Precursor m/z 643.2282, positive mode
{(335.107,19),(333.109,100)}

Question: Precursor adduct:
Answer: [2M+Na]+
Question: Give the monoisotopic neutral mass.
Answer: 310.1197
Question: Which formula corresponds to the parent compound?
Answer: C14H19ClN4O2
Question: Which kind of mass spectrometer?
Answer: Bruker timsTOF Pro 2
Question: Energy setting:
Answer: 20/40/60 eV combined
Question: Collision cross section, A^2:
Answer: 235.5
